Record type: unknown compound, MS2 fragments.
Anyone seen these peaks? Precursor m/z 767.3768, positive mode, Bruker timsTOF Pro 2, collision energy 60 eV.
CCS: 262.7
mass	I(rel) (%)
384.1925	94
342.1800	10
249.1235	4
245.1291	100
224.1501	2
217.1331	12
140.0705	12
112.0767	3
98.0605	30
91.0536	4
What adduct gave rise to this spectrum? [2M+H]+. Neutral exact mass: 383.1845. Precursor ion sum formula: C42H51N6O8+. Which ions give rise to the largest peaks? 384.1925 C21H26N3O4+, 245.1291 C14H17N2O2+, 98.0605 C5H8NO+. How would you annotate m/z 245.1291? C14H17N2O2+. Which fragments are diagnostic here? 91.0536 = benzyl/tropylium. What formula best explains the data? C21H25N3O4. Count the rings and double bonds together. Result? 11. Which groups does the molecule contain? amide; imide; benzene ring; piperidine; pyrrolidine. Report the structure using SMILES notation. CC(=O)N1CCC(C(=O)N2CCCC3C(=O)N(Cc4ccccc4)C(=O)C32)C1.
